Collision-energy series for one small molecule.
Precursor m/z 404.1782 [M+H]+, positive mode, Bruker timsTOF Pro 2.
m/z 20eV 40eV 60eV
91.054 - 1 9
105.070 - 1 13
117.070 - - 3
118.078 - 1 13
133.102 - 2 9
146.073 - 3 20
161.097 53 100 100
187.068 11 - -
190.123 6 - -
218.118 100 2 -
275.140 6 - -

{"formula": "C21H23F2N3O3", "smiles": "N(CC(=O)NCC(=O)Nc1ccc(F)c(F)c1)C(=O)c1ccc(C(C)(C)C)cc1"}
